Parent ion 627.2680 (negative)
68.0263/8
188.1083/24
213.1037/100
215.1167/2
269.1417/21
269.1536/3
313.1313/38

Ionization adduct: [2M-H]-
Molecular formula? C16H18N4O3
Identify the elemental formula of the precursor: C32H35N8O6-
Fragment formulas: 313.1313 C16H17N4O3-; 269.1417 C15H17N4O-; 188.1083 C12H14NO-; 68.0263 C2H2N3-
Predicted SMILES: Cc1ccc(C2CC2C(=O)Nc2ncn(CC(=O)O)n2)cc1C
Which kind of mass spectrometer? Bruker timsTOF Pro 2
Collision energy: 40 eV
CCS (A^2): 240.9
